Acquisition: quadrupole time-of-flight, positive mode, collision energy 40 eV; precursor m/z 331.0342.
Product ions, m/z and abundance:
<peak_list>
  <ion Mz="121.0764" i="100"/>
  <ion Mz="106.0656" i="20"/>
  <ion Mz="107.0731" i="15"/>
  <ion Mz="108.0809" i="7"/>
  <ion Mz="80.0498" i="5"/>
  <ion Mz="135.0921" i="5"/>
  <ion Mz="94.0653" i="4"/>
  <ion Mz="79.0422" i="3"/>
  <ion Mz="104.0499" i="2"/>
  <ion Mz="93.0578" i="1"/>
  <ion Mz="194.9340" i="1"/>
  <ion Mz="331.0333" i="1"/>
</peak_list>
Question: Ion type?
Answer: [M+H]+
Question: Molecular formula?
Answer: C13H15ClN2O2S2
Question: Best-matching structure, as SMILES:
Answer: Cc1cc(S(=O)(=O)N(C)C(C)c2cccnc2)sc1Cl
